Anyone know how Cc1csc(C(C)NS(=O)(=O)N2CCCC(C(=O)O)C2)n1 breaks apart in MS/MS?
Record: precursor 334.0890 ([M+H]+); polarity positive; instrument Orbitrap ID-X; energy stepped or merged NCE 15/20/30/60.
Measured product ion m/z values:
strong (>30%): 126.0368 130.0860 205.0101
medium (5-30%): 84.0803 73.0102 112.0753 334.0891
weak (<5%): 44.9792
